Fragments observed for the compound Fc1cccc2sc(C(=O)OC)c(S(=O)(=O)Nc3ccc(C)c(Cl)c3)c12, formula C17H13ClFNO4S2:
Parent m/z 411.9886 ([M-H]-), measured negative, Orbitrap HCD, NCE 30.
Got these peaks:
strong (>30%): 328.0193 269.0059
medium (5-30%): 348.0254 333.9761 315.9990 267.9983 253.0356 151.0011 [C8H4FS-]
